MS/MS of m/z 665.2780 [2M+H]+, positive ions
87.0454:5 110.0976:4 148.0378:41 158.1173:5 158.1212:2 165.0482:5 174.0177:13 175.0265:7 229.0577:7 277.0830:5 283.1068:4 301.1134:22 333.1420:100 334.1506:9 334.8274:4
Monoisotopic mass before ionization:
332.1348
Which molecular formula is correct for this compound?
C15H19F3N2O3
Product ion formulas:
333.1420 C15H20F3N2O3+, 158.1173 C8H16NO2+, 87.0454 C4H7O2+
SMILES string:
COCC1CN(C(=O)c2ccncc2C(F)(F)F)CC(C)(C)O1
Give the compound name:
6-(methoxymethyl)-2,2-dimethyl-4-[3-(trifluoromethyl)pyridine-4-carbonyl]morpholine
Which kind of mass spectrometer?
Bruker timsTOF Pro 2
Energy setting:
60 eV
CCS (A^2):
244.7
